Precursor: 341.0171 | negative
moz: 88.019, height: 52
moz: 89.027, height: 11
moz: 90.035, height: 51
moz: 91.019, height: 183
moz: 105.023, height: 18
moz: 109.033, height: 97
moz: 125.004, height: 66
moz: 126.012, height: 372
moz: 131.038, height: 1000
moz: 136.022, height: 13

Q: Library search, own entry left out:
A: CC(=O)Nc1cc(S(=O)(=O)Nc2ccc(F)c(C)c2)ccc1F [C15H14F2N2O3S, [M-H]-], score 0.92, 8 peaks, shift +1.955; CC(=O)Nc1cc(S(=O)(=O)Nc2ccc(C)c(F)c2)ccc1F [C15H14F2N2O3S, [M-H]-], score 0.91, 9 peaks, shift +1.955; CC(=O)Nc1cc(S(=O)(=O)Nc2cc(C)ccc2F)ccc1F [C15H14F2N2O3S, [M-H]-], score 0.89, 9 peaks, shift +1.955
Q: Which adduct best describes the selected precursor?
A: [M-H]-
Q: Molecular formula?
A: C14H12ClFN2O3S
Q: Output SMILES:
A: c1(S(=O)(=O)Nc2cccc(Cl)c2)ccc(F)c(NC(C)=O)c1
Q: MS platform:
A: Bruker timsTOF Pro 2
Q: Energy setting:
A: 60 eV
Q: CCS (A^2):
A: 170.8
